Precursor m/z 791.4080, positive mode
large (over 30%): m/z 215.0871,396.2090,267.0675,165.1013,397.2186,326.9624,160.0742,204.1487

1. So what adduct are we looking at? [2M+H]+
2. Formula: C23H26FN3O2
3. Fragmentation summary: 215.0871 C14H12FO+; 165.1013 C9H13N2O+; 160.0742 C10H10NO+
4. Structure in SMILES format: OC1CC(Cn2ccnc2)CC1NCc1ccc(OCc2ccccc2F)cc1
5. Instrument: Bruker timsTOF Pro 2
6. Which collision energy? 60 eV
7. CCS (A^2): 263.6
